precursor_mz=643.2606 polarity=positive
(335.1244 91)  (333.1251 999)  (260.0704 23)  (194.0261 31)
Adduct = [2M+Na]+
Neutral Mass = 310.1351
Formula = C15H22N2O3S
Fragments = 194.0261 C9H8NO2S+
Smiles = CCNC(=O)C1(NS(=O)(=O)c2ccc(C)cc2)CCCC1
Instrument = Bruker timsTOF Pro 2
Collision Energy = 60 eV
Ccs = 252.3
